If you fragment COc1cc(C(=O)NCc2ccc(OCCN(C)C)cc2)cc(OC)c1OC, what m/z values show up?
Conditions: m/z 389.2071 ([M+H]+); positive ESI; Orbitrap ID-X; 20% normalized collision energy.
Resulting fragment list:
mz,intensity
72.081,100
166.123,18
195.065,5
389.207,6
